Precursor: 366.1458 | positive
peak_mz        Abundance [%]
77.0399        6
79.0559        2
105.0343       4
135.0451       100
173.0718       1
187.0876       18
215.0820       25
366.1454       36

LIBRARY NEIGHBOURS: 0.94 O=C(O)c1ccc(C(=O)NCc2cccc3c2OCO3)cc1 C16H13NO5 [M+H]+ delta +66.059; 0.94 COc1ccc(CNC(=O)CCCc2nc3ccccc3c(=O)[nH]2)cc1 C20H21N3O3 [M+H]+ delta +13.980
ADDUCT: [M+H]+
FORMULA: C20H19N3O4
GROUPS: amide, benzene ring, pyrimidine
SMILES: O=C(CCCc1nc2ccccc2c(=O)[nH]1)NCc1ccc2c(c1)OCO2
INSTRUMENT: Bruker timsTOF Pro 2
COLLISION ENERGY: 20/40/60 eV combined
CCS: 188.7
